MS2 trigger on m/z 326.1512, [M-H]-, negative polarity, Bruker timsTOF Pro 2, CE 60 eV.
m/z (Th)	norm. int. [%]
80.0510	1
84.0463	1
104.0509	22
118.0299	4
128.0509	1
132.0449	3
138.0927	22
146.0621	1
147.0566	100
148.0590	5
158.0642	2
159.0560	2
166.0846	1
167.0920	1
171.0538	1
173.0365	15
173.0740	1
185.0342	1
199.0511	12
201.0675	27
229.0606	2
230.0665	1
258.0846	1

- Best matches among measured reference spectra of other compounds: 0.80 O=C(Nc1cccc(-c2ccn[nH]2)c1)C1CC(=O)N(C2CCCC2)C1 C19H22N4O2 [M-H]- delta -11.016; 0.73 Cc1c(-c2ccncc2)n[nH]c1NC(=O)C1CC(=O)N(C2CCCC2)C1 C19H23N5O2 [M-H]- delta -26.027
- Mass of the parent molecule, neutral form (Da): 327.1583
- Which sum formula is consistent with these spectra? C18H21N3O3
- Fragment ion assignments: 201.0675 C11H9N2O2-, 173.0365 C9H5N2O2-, 147.0566 C8H7N2O-, 138.0927 C8H12NO-, 104.0509 C7H6N-
- Suggested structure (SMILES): O=C1NCc2ccc(NC(=O)C3CC(=O)N(C4CCCC4)C3)cc21
